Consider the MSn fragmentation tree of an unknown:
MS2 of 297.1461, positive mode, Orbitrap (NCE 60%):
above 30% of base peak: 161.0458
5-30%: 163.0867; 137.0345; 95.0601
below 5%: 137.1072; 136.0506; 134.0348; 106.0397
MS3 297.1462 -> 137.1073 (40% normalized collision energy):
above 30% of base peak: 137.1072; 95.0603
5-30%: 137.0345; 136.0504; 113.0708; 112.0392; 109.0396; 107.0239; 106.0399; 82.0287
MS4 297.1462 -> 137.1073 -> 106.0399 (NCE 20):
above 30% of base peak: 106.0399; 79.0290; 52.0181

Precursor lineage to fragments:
C15H17N6O+ -(C7H4N4O)-> C8H13N2+
ADDUCT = [M+H]+
FORMULA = C15H16N6O
SMILES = Cn1nc2c(c1C(=O)Nc1ccc3ncnn3c1)CCCC2
